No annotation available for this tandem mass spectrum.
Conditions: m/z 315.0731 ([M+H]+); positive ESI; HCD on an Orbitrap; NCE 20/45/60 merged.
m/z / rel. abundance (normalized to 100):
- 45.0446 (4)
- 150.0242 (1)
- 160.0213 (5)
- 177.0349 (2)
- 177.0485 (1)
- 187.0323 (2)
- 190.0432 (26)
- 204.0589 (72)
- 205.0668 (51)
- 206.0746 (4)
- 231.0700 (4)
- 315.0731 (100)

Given [M+H]+, one obtains M = 315.0731 - 1.0073 = 314.0658 Da.
Note: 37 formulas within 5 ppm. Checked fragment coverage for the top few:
C15H14N4S2 -0.5 ppm, 98%
C12H12F2N4O2S +2.9 ppm, 99%
C10H14F3N2O4P +4.8 ppm, 100%
Parsimony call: C15H14N4S2 (-0.5 ppm, RDBE 11) beats C10H14F3N2O4P, which covers the fragments equally but needs more heteroatom kinds.
Breaking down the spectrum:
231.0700 C11H11N4S+, loss of C4H4S
206.0746 C10H12N3S+, loss of C5H3NS
205.0668 C10H11N3S+, loss of C5H4NS
204.0589 C10H10N3S+, loss of C5H5NS
190.0432 C9H8N3S+, loss of C6H7NS
160.0213 C9H6NS+, loss of C6H9N3S
45.0446 CH5N2+, loss of C14H10N2S2
Annotated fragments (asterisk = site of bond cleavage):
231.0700 *C=NNc1ncnc2sc3c(c12)CCCC3
206.0746 *Nc1ncnc2sc3c(c12)CCCC3
205.0668 *Nc1ncnc2sc3c(c12)CCCC3
204.0589 *Nc1ncnc2sc3c(c12)CCCC3
Result: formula C15H14N4S2, SMILES C(=NNc1ncnc2sc3c(c12)CCCC3)c1cccs1
